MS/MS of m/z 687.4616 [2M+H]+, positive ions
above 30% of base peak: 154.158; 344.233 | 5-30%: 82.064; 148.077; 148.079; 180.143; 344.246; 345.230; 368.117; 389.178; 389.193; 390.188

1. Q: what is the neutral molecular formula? C20H29N3O2
2. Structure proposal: NC(=O)Cc1ccc(CNC(=O)N2CCCC(C3CCCC3)C2)cc1
3. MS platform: Bruker timsTOF Pro 2
4. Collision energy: 20/40/60 eV combined
5. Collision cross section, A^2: 266.0
